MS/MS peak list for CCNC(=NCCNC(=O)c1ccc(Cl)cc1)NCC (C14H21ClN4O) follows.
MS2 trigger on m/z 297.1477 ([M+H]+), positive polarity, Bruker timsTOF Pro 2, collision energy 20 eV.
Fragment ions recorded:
MZ = [99.093,116.119,138.995,166.042,182.037,199.064,252.091,297.148]
rel = [16,6,3,5,85,39,38,100]
